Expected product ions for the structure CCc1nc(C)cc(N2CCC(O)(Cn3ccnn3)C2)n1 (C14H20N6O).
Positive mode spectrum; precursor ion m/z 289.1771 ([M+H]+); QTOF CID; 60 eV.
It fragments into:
strong (>30%): 121.0764 [C7H9N2+] 150.1033 [C8H12N3+] 204.1500 [C12H18N3+]
medium (5-30%): 108.0812 122.0839 [C7H10N2+] 123.0918 [C7H11N2+] 164.1192 [C9H14N3+] 189.1267
CCS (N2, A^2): 169.3
